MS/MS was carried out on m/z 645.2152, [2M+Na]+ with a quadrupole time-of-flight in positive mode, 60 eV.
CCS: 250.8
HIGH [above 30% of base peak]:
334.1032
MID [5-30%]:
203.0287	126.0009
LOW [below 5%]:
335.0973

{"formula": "C14H21N3OS2", "precursor_ion": "C28H42N6NaO2S4+", "fragments": "126.0009 C5H4NOS+", "groups": "urea; thioether; thiazole", "name": "N-[cyclopropyl(1,3-thiazol-2-yl)methyl]-2,3-dimethylthiomorpholine-4-carboxamide", "smiles": "CC1SCCN(C(=O)NC(c2nccs2)C2CC2)C1C"}
